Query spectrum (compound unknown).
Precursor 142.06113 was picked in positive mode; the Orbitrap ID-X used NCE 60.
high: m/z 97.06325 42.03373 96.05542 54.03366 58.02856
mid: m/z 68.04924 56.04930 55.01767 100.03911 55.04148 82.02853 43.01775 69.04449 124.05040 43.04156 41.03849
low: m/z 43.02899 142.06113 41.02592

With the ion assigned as [M+H]+, the free molecule has mass 142.06113 - 1.0073 = 141.0539.
With 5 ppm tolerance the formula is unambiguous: C5H7N3O2 (+0.2 ppm, RDBE 4).
Explaining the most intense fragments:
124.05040 C5H6N3O+, loss of water (H2O)
97.06325 C4H7N3+, loss of CHO2
96.05542 C4H6N3+, loss of formic acid (or H2O + CO) (CH2O2)
43.01775 C2H3O+, loss of C3H5N3O
Confirmed: Cn1nncc1CC(=O)O (C5H7N3O2).
